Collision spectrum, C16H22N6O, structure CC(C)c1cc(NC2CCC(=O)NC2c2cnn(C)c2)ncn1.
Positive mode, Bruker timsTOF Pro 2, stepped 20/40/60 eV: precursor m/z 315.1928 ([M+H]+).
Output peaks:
mz,intensity,formula
95.062,65,C5H7N2+
122.073,97,C6H8N3+
123.081,113,
133.077,31,C8H9N2+
138.104,287,C7H12N3+
178.099,106,C9H12N3O+
215.130,27,C12H15N4+
217.146,59,C12H17N4+
240.125,33,C13H14N5+
241.135,27,
256.157,92,C14H18N5+
270.172,136,C15H20N5+
271.166,35,C14H19N6+
298.167,263,C16H20N5O+
315.194,999,C16H23N6O+
CCS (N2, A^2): 180.6
